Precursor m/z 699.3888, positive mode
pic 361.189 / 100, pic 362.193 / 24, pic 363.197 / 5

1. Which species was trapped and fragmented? [2M+Na]+
2. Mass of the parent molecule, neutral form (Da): 338.1994
3. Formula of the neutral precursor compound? C21H26N2O2
4. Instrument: Bruker timsTOF Pro 2
5. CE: 20 eV
6. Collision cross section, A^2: 257.7
